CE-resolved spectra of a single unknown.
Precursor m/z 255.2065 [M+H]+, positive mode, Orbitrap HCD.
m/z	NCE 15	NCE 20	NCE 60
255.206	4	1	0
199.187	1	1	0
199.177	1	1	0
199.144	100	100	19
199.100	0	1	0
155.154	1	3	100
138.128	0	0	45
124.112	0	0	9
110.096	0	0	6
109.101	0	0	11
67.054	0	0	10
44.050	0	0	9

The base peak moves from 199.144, C10H19N2O2+, at the lowest energy to 155.154, C9H19N2+, at the highest.
{"fragments": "199.144 C10H19N2O2+, 155.154 C9H19N2+, 138.128 C9H16N+, 109.101 C8H13+", "formula": "C14H26N2O2", "smiles": "O=C(OC(C)(C)C)N1CCC2(CCCNC2)CC1"}
